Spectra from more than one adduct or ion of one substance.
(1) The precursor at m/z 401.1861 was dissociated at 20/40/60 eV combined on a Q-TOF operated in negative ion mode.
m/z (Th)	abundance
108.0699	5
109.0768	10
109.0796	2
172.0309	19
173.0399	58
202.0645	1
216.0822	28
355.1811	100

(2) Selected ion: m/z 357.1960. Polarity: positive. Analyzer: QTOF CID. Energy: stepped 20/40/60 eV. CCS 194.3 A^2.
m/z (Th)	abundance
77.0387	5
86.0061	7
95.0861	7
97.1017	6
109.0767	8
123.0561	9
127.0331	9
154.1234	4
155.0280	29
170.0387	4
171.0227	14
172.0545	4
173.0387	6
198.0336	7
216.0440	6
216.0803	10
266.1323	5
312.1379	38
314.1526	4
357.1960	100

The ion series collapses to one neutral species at 356.1879 from 401.1861 as [M+HCOO]-; 356.1887 from 357.1960 as [M+H]+.
Q: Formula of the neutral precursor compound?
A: C16H28N4O3S
Q: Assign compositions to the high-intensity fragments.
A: from the [M+HCOO]- precursor, 355.1811 C16H27N4O3S-, 109.0768 C6H9N2-, 108.0699 C6H8N2-
Q: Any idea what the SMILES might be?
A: Cc1nn(CC(=O)NCC2CCCCC2)c(C)c1S(=O)(=O)N(C)C
